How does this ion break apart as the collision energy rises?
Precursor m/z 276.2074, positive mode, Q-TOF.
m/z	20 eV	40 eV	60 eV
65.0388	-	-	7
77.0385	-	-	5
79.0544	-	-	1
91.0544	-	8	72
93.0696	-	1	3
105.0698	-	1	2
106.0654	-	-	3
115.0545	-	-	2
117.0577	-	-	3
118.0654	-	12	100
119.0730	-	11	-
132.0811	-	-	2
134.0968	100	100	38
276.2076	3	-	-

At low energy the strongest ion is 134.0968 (C9H12N+), but at high energy 118.0654 (C8H8N+) outgrows it.
adduct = [M+H]+
formula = C16H25N3O
smiles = CN(C)c1ccccc1CNC1(C(N)=O)CCCCC1
name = 1-({[2-(dimethylamino)phenyl]methyl}amino)cyclohexane-1-carboxamide
